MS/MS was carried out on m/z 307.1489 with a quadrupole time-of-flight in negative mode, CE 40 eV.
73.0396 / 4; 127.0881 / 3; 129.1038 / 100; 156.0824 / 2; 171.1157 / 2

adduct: [M-H]-
candidate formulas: C16H24N2O2S (+1.1 ppm), C8H20F4N6O2 (-7.2 ppm), C8H21ClN10O (-8.6 ppm); 28 CHNOPSFCl formulas within 10 ppm
formula: C16H24N2O2S
fragments: 129.1038 C6H13N2O-, 127.0881 C6H11N2O-, 73.0396 C2H5N2O-
smiles: Cc1cccc(CSCC(=O)NCC(=O)NC(C)(C)C)c1
